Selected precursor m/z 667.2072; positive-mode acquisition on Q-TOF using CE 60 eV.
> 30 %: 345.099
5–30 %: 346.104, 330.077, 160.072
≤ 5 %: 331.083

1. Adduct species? [2M+Na]+
2. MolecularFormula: C14H18N4O3S
3. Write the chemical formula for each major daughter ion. 345.099 C14H18N4NaO3S+
4. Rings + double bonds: 8
5. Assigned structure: COc1ccc(C)cc1S(=O)(=O)Nc1nc(C2CC2)nn1C
6. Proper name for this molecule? N-(3-cyclopropyl-1-methyl-1H-1,2,4-triazol-5-yl)-2-methoxy-5-methylbenzene-1-sulfonamide
